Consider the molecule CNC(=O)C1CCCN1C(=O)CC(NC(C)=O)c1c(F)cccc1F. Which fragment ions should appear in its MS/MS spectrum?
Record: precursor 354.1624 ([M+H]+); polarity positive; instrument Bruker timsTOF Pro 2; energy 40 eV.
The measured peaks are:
{70.0654, 302} = C4H8N+
{112.0763, 33} = C6H10NO+
{129.1031, 174} = C6H13N2O+
{139.0358, 64} = C8H5F2+
{142.0471, 999} = C7H6F2N+
{167.0312, 792} = C9H5F2O+
{184.0579, 176} = C9H8F2NO+
{236.0867, 32}
